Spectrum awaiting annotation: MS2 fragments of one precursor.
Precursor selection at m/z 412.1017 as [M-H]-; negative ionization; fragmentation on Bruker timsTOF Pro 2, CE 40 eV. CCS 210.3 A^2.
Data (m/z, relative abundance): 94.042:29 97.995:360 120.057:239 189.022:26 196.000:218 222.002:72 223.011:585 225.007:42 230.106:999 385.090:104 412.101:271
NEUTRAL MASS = 413.1077
PRECURSOR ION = C20H19ClN5OS-
FRAGMENTS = 223.011 C10H8ClN2S-, 120.057 C6H6N3-, 97.995 C3H2N2S-
FORMULA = C20H20ClN5OS
RDBE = 13
GROUPS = amide; aniline nitrogen; benzene ring; piperidine; thiazole; aryl chloride
NAME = N-{5-[(3-chlorophenyl)methyl]-1,3-thiazol-2-yl}-1-(pyrazin-2-yl)piperidine-3-carboxamide
SMILES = O=C(Nc1ncc(Cc2cccc(Cl)c2)s1)C1CCCN(c2cnccn2)C1
